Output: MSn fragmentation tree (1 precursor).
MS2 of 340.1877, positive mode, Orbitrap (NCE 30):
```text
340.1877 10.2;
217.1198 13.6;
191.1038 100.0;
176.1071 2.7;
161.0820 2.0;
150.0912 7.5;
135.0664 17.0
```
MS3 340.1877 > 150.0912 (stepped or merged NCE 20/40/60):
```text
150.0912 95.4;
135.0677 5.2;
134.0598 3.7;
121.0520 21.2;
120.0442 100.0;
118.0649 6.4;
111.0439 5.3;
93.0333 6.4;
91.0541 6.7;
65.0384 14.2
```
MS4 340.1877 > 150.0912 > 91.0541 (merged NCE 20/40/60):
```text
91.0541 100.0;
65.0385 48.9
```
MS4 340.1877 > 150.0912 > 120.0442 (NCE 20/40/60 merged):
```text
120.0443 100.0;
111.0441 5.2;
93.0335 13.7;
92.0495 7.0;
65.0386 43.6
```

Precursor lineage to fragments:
C17H22N7O+ -(C8H10N6)-> C9H12NO+ -(C2H5NO)-> C7H7+
C17H22N7O+ -(C8H10N6)-> C9H12NO+ -(C2H6)-> C7H6NO+
- Which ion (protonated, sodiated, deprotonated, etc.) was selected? [M+H]+
- Which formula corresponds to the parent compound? C17H21N7O
- Which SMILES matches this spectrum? CCn1nnc2c(N3CCN(c4ccccc4OC)CC3)ncnc21
